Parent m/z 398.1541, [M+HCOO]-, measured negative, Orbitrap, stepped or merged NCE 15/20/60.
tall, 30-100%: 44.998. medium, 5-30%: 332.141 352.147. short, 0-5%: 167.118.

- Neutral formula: C17H21F2N3O3
- What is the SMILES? O=C(NC1CC1)C1CCCN(C(=O)c2cccnc2OCC(F)F)C1
